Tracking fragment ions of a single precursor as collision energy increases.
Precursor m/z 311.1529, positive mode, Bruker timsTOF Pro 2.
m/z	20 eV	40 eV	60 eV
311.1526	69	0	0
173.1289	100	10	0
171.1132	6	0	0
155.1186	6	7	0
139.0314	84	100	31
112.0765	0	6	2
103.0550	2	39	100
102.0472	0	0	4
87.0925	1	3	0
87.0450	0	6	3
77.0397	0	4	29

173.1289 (C8H17N2O2+) rules the low-energy spectrum, and 103.0550 (C8H7+) rules the high-energy one.
Adduct	[M+H]+
Fragments	173.1289 C8H17N2O2+, 139.0314 C8H8Cl+, 103.0550 C8H7+, 77.0397 C6H5+
Formula	C16H23ClN2O2
Smiles	CC(c1ccc(Cl)cc1)N1CCN(CCCC(=O)O)CC1
